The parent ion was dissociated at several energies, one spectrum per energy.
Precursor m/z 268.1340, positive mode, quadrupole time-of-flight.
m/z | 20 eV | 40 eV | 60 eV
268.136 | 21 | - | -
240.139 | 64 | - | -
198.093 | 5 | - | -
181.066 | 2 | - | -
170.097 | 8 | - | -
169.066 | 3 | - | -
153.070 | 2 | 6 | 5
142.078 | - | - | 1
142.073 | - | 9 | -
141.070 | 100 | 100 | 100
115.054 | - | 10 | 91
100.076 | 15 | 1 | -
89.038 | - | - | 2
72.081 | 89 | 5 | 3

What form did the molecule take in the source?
[M+H-NH3]+
Neutral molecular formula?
C17H20N2O2
Deduced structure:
CC(C)(CNC(=O)Cc1cccc2ccccc12)C(N)=O
